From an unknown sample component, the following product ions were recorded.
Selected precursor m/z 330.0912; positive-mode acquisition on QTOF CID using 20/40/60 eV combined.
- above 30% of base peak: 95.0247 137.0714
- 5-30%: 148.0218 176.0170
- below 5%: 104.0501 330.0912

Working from [M+H]+: M = 330.0912 - 1.0073 = 329.0839 Da.
Of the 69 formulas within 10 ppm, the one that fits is C16H15N3O3S (+1.6 ppm, RDBE 11).
Consistent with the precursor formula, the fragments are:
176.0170 C9H6NOS+, loss of C7H10N2O2
148.0218 C8H6NS+, loss of C8H10N2O3
137.0714 C7H9N2O+, loss of C9H7NO2S
95.0247 C4H3N2O+, loss of C12H13NO2S
Fragment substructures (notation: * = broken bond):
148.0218 *Nc1ccc2sc(*)cc2c1
137.0714 *C(=O)c1ccn(C(C)C)n1
95.0247 *C(=O)c1ccn(*)n1
The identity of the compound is CC(C)n1ccc(C(=O)Nc2ccc3sc(C(=O)O)cc3c2)n1, formula C16H15N3O3S.
